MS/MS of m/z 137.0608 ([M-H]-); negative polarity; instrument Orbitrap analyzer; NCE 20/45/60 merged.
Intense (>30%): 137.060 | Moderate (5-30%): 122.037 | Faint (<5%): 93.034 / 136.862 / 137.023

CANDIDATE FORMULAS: C8H10O2 (0.0 ppm)
FORMULA: C8H10O2
CLASS: Benzenoids > Phenols
GROUPS: phenol, benzene ring
SMILES: CCc1ccc(O)c(O)c1
NAME: 4-Ethylcatechol
